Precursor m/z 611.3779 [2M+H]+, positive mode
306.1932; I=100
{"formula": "C15H23N5O2", "instrument": "Bruker timsTOF Pro 2", "collision_energy": "20 eV", "ccs": "245.0"}
